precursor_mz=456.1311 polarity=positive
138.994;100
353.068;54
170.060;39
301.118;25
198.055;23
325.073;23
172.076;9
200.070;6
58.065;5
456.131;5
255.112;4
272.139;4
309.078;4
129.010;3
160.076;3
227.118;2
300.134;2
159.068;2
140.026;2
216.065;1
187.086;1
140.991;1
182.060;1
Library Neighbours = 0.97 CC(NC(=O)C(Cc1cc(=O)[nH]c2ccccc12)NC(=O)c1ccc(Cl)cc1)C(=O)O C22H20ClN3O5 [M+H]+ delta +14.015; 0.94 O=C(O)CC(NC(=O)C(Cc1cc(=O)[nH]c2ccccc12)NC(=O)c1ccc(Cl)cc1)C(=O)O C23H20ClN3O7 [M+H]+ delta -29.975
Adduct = [M+H]+
Candidate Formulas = C23H22ClN3O5 (-2.1 ppm), C25H18FN5OS (+4.9 ppm), C11H25ClF2N7O6P (-4.9 ppm); 142 CHNOPSFCl formulas within 5 ppm
Formula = C23H22ClN3O5
Fragments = 353.068 C19H14ClN2O3+, 325.073 C18H14ClN2O2+, 301.118 C16H17N2O4+, 200.070 C12H10NO2+, 198.055 C12H8NO2+, 172.076 C11H10NO+, 170.060 C11H8NO+, 138.994 C7H4ClO+
Rdbe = 14
Smiles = CCC(NC(=O)C(Cc1cc(=O)[nH]c2ccccc12)NC(=O)c1ccc(Cl)cc1)C(=O)O
Instrument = Orbitrap ID-X
Collision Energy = stepped or merged NCE 20/30/60
